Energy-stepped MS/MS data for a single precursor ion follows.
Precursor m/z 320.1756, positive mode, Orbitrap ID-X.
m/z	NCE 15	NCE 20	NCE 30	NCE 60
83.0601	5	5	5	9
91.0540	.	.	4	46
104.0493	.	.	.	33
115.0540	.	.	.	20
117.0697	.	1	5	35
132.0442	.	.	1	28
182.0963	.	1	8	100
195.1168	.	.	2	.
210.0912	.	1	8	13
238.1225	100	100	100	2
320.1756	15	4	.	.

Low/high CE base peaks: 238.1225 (C16H16NO+) / 182.0963 (C13H12N+).
How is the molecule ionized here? [M+H]+
Predicted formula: C20H21N3O
Translate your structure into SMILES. Cc1nccn1CCC(C(N)=O)(c1ccccc1)c1ccccc1
Record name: Imidafenacin
